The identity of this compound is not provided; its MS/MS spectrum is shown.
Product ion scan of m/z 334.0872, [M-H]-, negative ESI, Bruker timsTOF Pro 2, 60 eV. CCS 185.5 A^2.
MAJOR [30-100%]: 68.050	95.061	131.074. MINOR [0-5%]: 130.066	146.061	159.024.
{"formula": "C15H17N3O4S", "groups": "carboxylic acid, aniline nitrogen, sulfonamide, benzene ring, pyrazole", "smiles": "Cc1cnn(C)c1S(=O)(=O)N1CCCc2c(C(=O)O)cccc21"}
